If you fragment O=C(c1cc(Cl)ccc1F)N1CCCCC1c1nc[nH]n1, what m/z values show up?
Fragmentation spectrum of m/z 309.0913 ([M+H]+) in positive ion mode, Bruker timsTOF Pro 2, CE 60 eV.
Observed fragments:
Ion m/z	RelativeIntensity
74.016	3
93.014	2
108.057	3
108.985	22
128.991	100
156.988	89
Collision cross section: 168.9
